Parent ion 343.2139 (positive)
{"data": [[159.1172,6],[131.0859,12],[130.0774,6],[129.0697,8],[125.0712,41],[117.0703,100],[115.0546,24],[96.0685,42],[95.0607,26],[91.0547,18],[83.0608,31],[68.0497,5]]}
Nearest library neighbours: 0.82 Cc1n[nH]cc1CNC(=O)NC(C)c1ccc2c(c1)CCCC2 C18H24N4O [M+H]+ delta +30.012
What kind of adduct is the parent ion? [M+H]+
Formula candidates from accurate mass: C11H28ClFN8O (+2.2 ppm), C19H26N4O2 (+3.1 ppm), C12H23FN10O (+7.6 ppm), C12H31FN6S2 (+8.9 ppm), C13H31ClN4O4 (+9.5 ppm); 32 CHNOPSFCl formulas within 10 ppm
Predicted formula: C19H26N4O2
Which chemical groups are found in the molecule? alcohol; urea; benzene ring; pyrazole
What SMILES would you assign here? Cn1cc(C(CO)NC(=O)NC2CCC(C)(C)c3ccccc32)cn1
So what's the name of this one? 1-(4,4-dimethyl-1,2,3,4-tetrahydronaphthalen-1-yl)-3-[2-hydroxy-1-(1-methyl-1H-pyrazol-4-yl)ethyl]urea
Instrument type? Bruker timsTOF Pro 2
Collision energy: 60 eV
Collision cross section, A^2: 177.6
